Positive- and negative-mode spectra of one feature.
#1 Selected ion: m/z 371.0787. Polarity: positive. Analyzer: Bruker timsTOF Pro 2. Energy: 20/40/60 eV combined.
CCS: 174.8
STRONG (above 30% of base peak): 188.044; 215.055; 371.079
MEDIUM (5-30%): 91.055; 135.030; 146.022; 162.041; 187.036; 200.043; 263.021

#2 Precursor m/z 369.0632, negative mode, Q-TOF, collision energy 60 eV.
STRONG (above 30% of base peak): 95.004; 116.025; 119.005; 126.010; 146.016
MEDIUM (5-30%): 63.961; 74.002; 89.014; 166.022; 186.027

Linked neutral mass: 370.0714 from 371.0787 as [M+H]+, 370.0705 from 369.0632 as [M-H]-
{"formula": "C15H13F3N4O2S", "fragments": "from the [M+H]+ precursor, 263.021 C8H6F3N4OS+; 215.055 C8H6F3N4+; 200.043 C8H5F3N3+; 188.044 C7H5F3N3+", "smiles": "O=S(=O)(Cc1ccccc1)NCc1nnc2ccc(C(F)(F)F)cn12", "name": "1-phenyl-N-{[6-(trifluoromethyl)-[1,2,4]triazolo[4,3-a]pyridin-3-yl]methyl}methanesulfonamide"}
